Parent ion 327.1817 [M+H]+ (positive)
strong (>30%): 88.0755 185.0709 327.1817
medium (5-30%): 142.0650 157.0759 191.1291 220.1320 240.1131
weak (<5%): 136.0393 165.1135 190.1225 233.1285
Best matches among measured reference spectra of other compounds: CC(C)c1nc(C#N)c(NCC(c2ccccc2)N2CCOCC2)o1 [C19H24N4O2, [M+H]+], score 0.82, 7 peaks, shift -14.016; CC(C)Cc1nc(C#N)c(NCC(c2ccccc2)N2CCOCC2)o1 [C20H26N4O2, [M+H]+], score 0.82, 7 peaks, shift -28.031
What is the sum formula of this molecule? C18H22N4O2
Assign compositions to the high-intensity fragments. 240.1131 C14H14N3O+, 191.1291 C10H15N4+, 190.1225 C12H16NO+, 165.1135 C8H13N4+, 157.0759 C10H9N2+, 142.0650 C10H8N+, 88.0755 C4H10NO+
Which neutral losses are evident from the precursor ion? C4H9NO (morpholine) to 240.1131
Double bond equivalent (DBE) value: 10
SMILES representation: CCc1nc(C#N)c(NCC(c2ccccc2)N2CCOCC2)o1
Which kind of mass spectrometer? Orbitrap ID-X
Energy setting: NCE 20
